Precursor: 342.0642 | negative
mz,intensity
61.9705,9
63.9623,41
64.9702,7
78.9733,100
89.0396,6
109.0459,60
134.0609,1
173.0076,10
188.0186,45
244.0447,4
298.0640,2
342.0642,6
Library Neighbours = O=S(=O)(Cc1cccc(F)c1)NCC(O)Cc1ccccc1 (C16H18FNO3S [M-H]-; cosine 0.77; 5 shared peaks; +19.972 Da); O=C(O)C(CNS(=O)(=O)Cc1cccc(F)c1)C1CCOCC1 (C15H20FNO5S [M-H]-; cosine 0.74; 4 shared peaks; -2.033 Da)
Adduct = [M-H]-
Formula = C15H18FNO3S2
Rdbe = 7
Smiles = CC(O)(CNS(=O)(=O)Cc1cccc(F)c1)Cc1ccsc1
Instrument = Orbitrap ID-X, MSn scans merged into one pseudo-MS2
Collision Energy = stepped or merged NCE 20/30/40/45/60
